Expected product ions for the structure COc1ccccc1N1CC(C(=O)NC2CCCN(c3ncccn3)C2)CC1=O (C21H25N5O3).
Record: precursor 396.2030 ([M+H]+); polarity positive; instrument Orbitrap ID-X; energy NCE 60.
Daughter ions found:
mz, rel. int., annotation
67.0540, 0.02, C5H7+
93.0570, 0.02, C6H7N+
96.0554, 0.03, C4H6N3+
97.0394, 0.02, C4H5N2O+
108.0554, 0.37, C5H6N3+
118.0650, 0.02, C8H8N+
120.0443, 0.10, C7H6NO+
121.0520, 0.43, C7H7NO+
134.0712, 0.56, C7H8N3+
136.0756, 0.59, C8H10NO+
138.0913, 0.02, C8H12NO+
162.1026, 1.00, C9H12N3+
